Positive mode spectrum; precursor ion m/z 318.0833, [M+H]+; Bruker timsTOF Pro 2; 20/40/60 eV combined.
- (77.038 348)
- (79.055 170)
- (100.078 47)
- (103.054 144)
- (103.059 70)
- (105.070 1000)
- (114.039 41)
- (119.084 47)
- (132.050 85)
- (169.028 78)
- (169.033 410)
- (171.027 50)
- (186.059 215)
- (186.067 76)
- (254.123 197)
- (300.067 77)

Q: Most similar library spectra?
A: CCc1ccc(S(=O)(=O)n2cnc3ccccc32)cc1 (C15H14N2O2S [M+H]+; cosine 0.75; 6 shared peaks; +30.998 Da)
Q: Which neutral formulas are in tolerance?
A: C13H19NO4S2 (+1.5 ppm), C18H17Cl2N (+7.0 ppm), C9H12F5N5S (+8.4 ppm); 60 CHNOPSFCl formulas within 10 ppm
Q: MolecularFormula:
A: C13H19NO4S2
Q: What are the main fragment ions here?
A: 169.033 C8H9O2S+, 105.070 C8H9+, 77.038 C6H5+
Q: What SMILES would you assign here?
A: CCc1ccccc1S(=O)(=O)NC1CS(=O)(=O)C1(C)C
